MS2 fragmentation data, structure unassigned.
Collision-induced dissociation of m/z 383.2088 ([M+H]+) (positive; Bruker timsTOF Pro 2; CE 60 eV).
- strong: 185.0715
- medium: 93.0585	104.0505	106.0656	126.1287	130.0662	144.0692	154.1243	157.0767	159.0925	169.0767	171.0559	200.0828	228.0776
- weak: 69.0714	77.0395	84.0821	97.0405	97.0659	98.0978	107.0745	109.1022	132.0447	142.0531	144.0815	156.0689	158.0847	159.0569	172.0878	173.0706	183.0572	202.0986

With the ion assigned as [M+H]+, the free molecule has mass 383.2088 - 1.0073 = 382.2015.
Mass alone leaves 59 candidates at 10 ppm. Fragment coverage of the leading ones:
C14H26N10OS +0.9 ppm, 99%
C21H26N4O3 +2.7 ppm, 100%
C15H27N8O2P +5.4 ppm, 94%
Formula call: C21H26N4O3 | +2.7 ppm | RDBE 11
Main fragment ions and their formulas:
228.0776 C12H10N3O2+, loss of C9H17NO
200.0828 C11H10N3O+, loss of C10H17NO2
185.0715 C11H9N2O+, loss of C10H18N2O2
171.0559 C10H7N2O+, loss of C11H20N2O2
159.0925 C10H11N2+, loss of C11H16N2O3
157.0767 C10H9N2+, loss of C11H18N2O3
144.0692 C9H8N2+, loss of C12H19N2O3
126.1287 C8H16N+, loss of C13H11N3O3
106.0656 C7H8N+, loss of C14H19N3O3
Cleavage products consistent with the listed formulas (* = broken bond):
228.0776 *C(=O)Nc1ccc(Oc2ncccn2)cc1C
200.0828 *Nc1ccc(Oc2ncccn2)cc1C
185.0715 *c1ccc(Oc2ncccn2)cc1C
171.0559 *c1ccc(Oc2ncccn2)cc1*
Structure: Cc1cc(Oc2ncccn2)ccc1NC(=O)C(=O)N1CC(C)CCCC1C (C21H26N4O3).
Note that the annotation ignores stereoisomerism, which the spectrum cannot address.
